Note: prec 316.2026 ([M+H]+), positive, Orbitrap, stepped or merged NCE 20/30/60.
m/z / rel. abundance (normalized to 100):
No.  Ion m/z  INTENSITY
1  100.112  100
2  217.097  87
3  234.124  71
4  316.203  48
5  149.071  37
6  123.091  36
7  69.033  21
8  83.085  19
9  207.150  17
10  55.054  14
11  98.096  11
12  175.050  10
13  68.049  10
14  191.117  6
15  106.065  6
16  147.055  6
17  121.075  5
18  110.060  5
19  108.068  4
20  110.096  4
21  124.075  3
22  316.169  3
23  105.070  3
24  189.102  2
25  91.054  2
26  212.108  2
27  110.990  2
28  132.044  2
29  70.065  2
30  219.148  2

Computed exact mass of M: 315.1947. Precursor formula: C18H26N3O2+. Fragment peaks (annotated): 234.124 C12H16N3O2+, 217.097 C12H13N2O2+, 100.112 C6H14N+. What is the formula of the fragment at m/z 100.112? C6H14N+. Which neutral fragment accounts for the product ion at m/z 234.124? C6H10. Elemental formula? C18H25N3O2. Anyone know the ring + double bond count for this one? 8. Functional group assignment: amide; urea; benzene ring. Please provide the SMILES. Cc1ccc(NC(=O)NC2CCCCC2)cc1NC(=O)C1CC1.
